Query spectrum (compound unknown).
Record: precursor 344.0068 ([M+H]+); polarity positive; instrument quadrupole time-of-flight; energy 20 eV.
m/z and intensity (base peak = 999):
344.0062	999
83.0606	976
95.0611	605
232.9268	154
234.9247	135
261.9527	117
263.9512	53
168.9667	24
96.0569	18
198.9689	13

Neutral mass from [M+H]+: 344.0068 - 1.0073 = 342.9995 Da.
Elemental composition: C12H14BrN3O2S, +1.5 ppm, RDBE 7.
Diagnostic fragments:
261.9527 C8H9BrNO2S+, loss of C4H6N2
232.9268 C7H6BrO2S+, loss of C5H9N3
95.0611 C5H7N2+, loss of C7H8BrNO2S
83.0606 C4H7N2+, loss of C8H8BrNO2S
In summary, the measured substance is O=S(=O)(NCc1cnn(C)c1)c1cc(C)ccc1Br, of composition C12H14BrN3O2S.
